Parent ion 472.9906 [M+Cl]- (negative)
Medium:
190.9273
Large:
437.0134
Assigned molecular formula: C19H16Cl2N2O4S
What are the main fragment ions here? 437.0134 C19H15Cl2N2O4S-
NEUTRAL_LOSSES: ClH (hydrogen chloride) to 437.0134
Deduced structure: c1cc(C(=O)Nc2cc(Cl)ccc2Cl)ccc1S(=O)(=O)N(C)Cc1ccco1
Instrument: Orbitrap ID-X
Energy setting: NCE 20%
